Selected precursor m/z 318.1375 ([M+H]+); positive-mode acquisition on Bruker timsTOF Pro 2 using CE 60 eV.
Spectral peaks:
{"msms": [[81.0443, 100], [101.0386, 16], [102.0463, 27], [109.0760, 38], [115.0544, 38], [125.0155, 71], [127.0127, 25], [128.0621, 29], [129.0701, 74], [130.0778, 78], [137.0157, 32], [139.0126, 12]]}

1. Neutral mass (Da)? 317.1295
2. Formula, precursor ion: C17H21ClN3O+
3. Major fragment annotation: 130.0778 C10H10+; 129.0701 C10H9+; 125.0155 C7H6Cl+; 115.0544 C9H7+; 81.0443 C4H5N2+
4. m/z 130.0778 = C10H10+
5. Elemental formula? C17H20ClN3O
6. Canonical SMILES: CCn1ccc(CNC(=O)C2(c3cccc(Cl)c3)CCC2)n1
7. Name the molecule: 1-(3-chlorophenyl)-N-[(1-ethyl-1H-pyrazol-3-yl)methyl]cyclobutane-1-carboxamide
